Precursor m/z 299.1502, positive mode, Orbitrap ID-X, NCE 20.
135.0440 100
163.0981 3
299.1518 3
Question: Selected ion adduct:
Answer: [M+H]+
Question: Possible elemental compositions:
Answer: C16H18N4O2 (-0.2 ppm), C13H19FN4O3 (-4.0 ppm), C11H18F4N4O (+4.2 ppm), C15H22O6 (+4.3 ppm); 15 CHNOPSFCl formulas within 5 ppm
Question: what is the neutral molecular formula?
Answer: C16H18N4O2
Question: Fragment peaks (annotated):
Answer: 135.0440 C8H7O2+
Question: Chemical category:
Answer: Organoheterocyclic compounds > Diazinanes > Piperazines
Question: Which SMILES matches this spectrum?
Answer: c1cnc(N2CCN(Cc3ccc4c(c3)OCO4)CC2)nc1
Question: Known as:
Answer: piribedil
